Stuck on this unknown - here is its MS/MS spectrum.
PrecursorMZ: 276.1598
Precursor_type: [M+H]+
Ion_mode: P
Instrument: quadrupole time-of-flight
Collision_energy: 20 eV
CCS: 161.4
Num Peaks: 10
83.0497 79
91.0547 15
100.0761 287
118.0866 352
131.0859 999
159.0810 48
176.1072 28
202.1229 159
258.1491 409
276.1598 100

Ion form [M+H]+; neutral M computed as 276.1598 - 1.0073 = 275.1525.
With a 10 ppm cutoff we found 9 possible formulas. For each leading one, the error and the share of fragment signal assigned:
C16H21NO3 +1.4 ppm, 100%
C10H22N5O2P +5.1 ppm, 58%
C9H18FN7O2 +7.0 ppm, 100%
C14H18FN5 -7.6 ppm, 49%
Result: C16H21NO3 (+1.4 ppm, RDBE 7). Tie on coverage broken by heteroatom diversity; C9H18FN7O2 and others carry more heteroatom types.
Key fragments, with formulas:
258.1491 C16H20NO2+, loss of water (H2O)
202.1229 C13H16NO+, loss of C3H6O2
159.0810 C11H11O+, loss of C5H11NO2
131.0859 C10H11+, loss of C6H11NO3
118.0866 C5H12NO2+, loss of C11H10O
100.0761 C5H10NO+, loss of C11H12O2
83.0497 C5H7O+, loss of C11H15NO2
Which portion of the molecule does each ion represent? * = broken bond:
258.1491 *C(=O)C(C)C(C)NC(=O)C1CCc2ccccc2C1
202.1229 *C(C)NC(=O)C1CCc2ccccc2C1
159.0810 *C(=O)C1CCc2ccccc2C1
131.0859 *C1CCc2ccccc2C1
It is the C16H21NO3 compound drawn as CC(NC(=O)C1CCc2ccccc2C1)C(C)C(=O)O.
